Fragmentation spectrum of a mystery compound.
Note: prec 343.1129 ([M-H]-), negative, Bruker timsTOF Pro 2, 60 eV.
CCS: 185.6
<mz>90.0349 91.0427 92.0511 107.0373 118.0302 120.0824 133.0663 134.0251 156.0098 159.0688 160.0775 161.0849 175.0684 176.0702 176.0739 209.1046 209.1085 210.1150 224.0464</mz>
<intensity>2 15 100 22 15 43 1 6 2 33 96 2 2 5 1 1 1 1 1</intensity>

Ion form [M-H]-; neutral M computed as 343.1129 + 1.0073 = 344.1202.
81 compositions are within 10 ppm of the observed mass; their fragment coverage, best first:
C8H16ClF3N10 +0.5 ppm, 100%
C13H15F3N6O2 -2.0 ppm, 100%
C18H20N2O3S +2.1 ppm, 100%
C14H19F2N4O2P -3.5 ppm, 100%
Explained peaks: C18H20N2O3S ties C8H16ClF3N10. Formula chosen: C18H20N2O3S (+2.1 ppm, RDBE 10).
Assign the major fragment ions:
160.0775 C10H10NO-, loss of C8H9NO2S
159.0688 C10H9NO-, loss of C8H10NO2S
120.0824 C8H10N-, loss of C10H9NO3S
118.0302 C7H4NO-, loss of C11H15NO2S
92.0511 C6H6N-, loss of C12H13NO3S
91.0427 C6H5N-, loss of C12H14NO3S
Cleavage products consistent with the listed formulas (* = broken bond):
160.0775 *c1ccc(NC(=O)C2CC2)cc1
159.0688 *c1ccc(NC(=O)C2CC2)cc1
120.0824 *Nc1ccc(C)cc1C
118.0302 *C(=O)Nc1ccc(*)cc1
Formula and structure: C18H20N2O3S; Cc1ccc(NS(=O)(=O)c2ccc(NC(=O)C3CC3)cc2)c(C)c1
